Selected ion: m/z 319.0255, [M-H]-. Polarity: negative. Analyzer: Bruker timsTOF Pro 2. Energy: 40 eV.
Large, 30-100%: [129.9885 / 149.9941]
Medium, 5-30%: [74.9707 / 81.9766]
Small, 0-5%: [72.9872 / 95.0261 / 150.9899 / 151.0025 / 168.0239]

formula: C9H10F2N6OS2
smiles: CNc1nc(CNC(=O)Nc2nnc(C(F)F)s2)cs1
